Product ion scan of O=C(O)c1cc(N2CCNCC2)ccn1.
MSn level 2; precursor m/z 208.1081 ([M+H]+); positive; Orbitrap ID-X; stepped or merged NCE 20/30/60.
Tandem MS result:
Product m/z;Height
56.049;8
78.034;16
79.041;5
80.049;9
83.060;3
93.057;10
94.065;11
107.060;16
119.060;6
121.076;17
133.076;11
134.071;4
135.092;6
164.118;69
180.113;100
208.108;96
